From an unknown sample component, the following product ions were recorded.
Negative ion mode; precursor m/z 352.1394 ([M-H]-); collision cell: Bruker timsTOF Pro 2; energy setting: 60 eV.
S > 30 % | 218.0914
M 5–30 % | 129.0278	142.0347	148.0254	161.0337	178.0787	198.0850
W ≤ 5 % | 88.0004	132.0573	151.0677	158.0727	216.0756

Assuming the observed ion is [M-H]-, M is 352.1394 + 1.0073 = 353.1467 Da.
55 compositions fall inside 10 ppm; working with C16H18F3N5O (+0.9 ppm; RDBE 9).
Annotated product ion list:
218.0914 C9H11F3N3-, loss of C7H6N2O
216.0756 C9H9F3N3-, loss of C7H8N2O
198.0850 C9H10F2N3-, loss of C7H7FN2O
178.0787 C9H9FN3-, loss of C7H8F2N2O
161.0337 C6H4F3N2-, loss of C10H13N3O
158.0727 C9H8N3-, loss of C7H9F3N2O
151.0677 C8H8FN2-, loss of C8H9F2N3O
132.0573 C7H6N3-, loss of C9H11F3N2O
Substructure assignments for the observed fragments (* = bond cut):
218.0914 *N1CCCC(c2ncc(C(F)(F)F)[nH]2)C1
216.0756 *N1CCCC(c2ncc(C(F)(F)F)[nH]2)C1
The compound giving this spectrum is 1-(3-cyclopropyl-1H-pyrazole-4-carbonyl)-3-[5-(trifluoromethyl)-1H-imidazol-2-yl]piperidine, C16H18F3N5O, SMILES O=C(c1c[nH]nc1C1CC1)N1CCCC(c2ncc(C(F)(F)F)[nH]2)C1.
